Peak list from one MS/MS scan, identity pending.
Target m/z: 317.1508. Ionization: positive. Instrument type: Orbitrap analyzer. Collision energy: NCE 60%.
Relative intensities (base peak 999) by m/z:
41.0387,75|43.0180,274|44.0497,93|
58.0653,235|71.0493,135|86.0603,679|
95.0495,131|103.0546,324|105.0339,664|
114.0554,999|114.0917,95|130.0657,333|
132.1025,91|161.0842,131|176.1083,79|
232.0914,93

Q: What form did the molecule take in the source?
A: [M+H]+
Q: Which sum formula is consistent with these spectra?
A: C17H20N2O4
Q: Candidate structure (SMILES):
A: O=C(Cc1cc(-c2ccccc2)on1)N1CCOCC1CCO
